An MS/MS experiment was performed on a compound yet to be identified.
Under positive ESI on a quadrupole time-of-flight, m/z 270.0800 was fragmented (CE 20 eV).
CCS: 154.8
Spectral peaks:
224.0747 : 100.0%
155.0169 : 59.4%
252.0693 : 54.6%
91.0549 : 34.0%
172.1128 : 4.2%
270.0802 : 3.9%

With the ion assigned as [M+H]+, the free molecule has mass 270.0800 - 1.0073 = 269.0727.
Elemental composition C12H15NO4S (+2.0 ppm, RDBE 6), picked from 22 formulas within 10 ppm.
Given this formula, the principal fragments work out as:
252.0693 C12H14NO3S+, loss of water (H2O)
224.0747 C11H14NO2S+, loss of formic acid (or H2O + CO) (CH2O2)
155.0169 C7H7O2S+, loss of C5H9NO2
91.0549 C7H7+, loss of C5H9NO4S
Substructures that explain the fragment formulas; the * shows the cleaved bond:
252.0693 *C(=O)C1CCN(S(=O)(=O)c2cccc(C)c2)C1
224.0747 *C1CCN(S(=O)(=O)c2cccc(C)c2)C1
155.0169 *S(=O)(=O)c1cccc(C)c1
91.0549 *c1cccc(C)c1
Compound: Cc1cccc(S(=O)(=O)N2CCC(C(=O)O)C2)c1; Formula: C12H15NO4S
